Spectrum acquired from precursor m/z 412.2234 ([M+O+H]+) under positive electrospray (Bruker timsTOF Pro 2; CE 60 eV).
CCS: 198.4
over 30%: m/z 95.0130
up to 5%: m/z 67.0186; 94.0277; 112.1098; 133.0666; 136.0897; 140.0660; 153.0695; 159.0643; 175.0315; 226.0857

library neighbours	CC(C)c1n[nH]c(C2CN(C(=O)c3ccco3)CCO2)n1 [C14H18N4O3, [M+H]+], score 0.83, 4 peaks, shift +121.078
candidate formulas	C23H29N3O3 (+0.8 ppm), C13H27F6N7 (-5.1 ppm), C11H26F5N9O (+8.0 ppm), C13H33N9OS2 (-9.5 ppm); 53 CHNOPSFCl formulas within 10 ppm
formula	C23H29N3O3
precursor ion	C23H30N3O4+
fragments	226.0857 C14H12NO2+, 95.0130 C5H3O2+
smiles	CCN(CC)C1CCN(C(=O)C2Cc3ccccc3CN2C(=O)c2ccco2)C1
